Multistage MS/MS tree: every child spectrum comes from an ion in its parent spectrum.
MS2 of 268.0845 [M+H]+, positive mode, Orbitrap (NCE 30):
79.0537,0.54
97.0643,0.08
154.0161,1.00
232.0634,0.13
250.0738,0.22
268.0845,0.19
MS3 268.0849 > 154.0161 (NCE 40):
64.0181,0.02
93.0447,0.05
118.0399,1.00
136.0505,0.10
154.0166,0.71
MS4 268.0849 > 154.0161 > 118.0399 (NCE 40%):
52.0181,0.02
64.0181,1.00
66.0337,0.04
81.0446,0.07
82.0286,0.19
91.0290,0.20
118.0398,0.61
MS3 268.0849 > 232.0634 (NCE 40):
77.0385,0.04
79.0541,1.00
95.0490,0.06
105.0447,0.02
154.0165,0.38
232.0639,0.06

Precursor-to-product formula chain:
C12H15ClN3O2+ -(C6H10O2)-> C6H5ClN3+ -(ClH)-> C6H4N3+
C12H15ClN3O2+ -(H4O2)-> C12H11ClN3+
Elemental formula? C12H14ClN3O2
Structure, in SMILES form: OCC1CC(n2ccc3c(Cl)ncnc32)CC1O
